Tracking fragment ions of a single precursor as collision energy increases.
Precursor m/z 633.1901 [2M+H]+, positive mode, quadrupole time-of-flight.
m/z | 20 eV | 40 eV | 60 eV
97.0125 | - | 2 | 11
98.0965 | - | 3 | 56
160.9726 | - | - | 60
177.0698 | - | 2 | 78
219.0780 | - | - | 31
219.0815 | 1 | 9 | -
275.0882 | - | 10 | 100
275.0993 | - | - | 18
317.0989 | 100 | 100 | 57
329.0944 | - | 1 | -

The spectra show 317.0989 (C13H21N2O3S2+) as the strongest signal at low energy, with 275.0882 (C11H19N2O2S2+) taking its place at high energy.
Question: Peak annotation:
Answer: 317.0989 C13H21N2O3S2+; 275.0882 C11H19N2O2S2+; 160.9726 C5H5O2S2+; 98.0965 C6H12N+
Question: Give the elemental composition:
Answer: C13H20N2O3S2
Question: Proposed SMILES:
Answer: O=C(C)N1CCC(CNS(=O)(=O)c2ccc(C)s2)CC1
